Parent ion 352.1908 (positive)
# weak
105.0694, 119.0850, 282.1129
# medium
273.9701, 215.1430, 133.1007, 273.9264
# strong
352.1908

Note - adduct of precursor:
[M+H]+
Proposed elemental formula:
C22H25NO3
What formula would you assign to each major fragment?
215.1430 C15H19O+, 133.1007 C10H13+, 119.0850 C9H11+
What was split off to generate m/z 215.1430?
C7H7NO2
Into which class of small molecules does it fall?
Anilides
Compound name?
4-{[(5,5,8,8-Tetramethyl-5,6,7,8-tetrahydronaphthalen-2-yl)carbonyl]amino}benzoic acid
Proposed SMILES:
CC1(C)CCC(C)(C)c2cc(C(=O)Nc3ccc(C(=O)O)cc3)ccc21
Which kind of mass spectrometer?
Orbitrap ID-X
Energy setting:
NCE 20
